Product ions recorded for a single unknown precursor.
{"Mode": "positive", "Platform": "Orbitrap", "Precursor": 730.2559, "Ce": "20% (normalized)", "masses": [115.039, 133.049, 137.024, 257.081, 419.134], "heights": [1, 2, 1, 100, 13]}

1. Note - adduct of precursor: [M+NH4]+
2. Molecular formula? C32H40O18
3. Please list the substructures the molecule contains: ketone, alcohol, glycoside, benzene ring
4. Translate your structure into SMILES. O=C1CC(c2ccc(OC3OC(CO)C(O)C(O)C3OC3OCC(O)(CO)C3O)cc2)Oc2cc(OC3OC(CO)C(O)C(O)C3O)ccc21
5. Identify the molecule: Glucoquiritin apioside
